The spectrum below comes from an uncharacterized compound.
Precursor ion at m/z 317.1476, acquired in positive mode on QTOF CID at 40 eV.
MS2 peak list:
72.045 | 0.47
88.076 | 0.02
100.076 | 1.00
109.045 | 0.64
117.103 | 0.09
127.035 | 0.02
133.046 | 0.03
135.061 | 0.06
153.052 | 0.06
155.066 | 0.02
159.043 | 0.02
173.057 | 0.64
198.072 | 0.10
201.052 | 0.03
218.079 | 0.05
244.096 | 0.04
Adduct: [M+H]+
Formula: C15H19F3N2O2
Smiles: FC(F)(F)C(CC(=O)NCCC(=O)N(C)C)c1ccccc1
